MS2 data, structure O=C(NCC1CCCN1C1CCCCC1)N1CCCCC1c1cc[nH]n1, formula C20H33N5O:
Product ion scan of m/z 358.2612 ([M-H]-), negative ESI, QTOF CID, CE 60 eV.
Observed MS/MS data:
                 Mass    Relative intensity
===========================================
               67.031                     6
               92.027                     2
               93.046                     3
              148.087                    16
              150.104                   100
